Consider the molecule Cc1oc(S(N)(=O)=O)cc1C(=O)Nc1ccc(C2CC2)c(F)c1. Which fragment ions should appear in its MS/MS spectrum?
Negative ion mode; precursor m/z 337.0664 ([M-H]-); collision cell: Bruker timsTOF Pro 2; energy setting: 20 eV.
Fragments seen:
256.0787   100% (C15H11FNO2-); 337.0682   28% (C15H14FN2O4S-); 79.9815   25% (H2NO2S-); 228.0837   14% (C14H11FNO-); 212.0883   6% (C14H11FN-); 255.0708   2%
